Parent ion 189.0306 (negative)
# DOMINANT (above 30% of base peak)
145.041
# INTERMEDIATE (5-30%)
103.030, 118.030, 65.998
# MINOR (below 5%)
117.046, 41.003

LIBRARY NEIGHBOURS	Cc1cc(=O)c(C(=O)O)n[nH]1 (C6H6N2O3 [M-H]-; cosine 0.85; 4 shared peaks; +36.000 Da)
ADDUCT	[M-H]-
FORMULA	C9H6N2O3
FRAGMENTS	145.041 C8H5N2O-; 117.046 C7H5N2-
SMILES	c12cnccc1[nH]cc(C(=O)O)c2=O
NAME	4-HYDROXY-1,6-NAPHTHYRIDINE-3-CARBOXYLIC ACID
INSTRUMENT	Orbitrap ID-X
COLLISION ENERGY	NCE 60%
